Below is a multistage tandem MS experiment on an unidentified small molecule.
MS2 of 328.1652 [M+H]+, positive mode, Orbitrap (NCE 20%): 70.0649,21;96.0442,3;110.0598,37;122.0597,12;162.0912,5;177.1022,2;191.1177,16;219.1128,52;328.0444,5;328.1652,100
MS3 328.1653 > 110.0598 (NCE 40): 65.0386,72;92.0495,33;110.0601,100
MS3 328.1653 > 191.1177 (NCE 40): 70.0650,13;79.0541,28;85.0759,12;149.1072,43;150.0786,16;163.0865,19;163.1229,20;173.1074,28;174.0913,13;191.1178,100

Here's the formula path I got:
C18H22N3O3+ -(C12H14N2O2)-> C6H8NO+
C18H22N3O3+ -(C7H7NO2)-> C11H15N2O+
Question: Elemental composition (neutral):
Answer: C18H21N3O3
Question: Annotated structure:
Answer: Cc1ccc(OC2CCN(C(=O)c3noc4c3CCCC4)C2)nc1
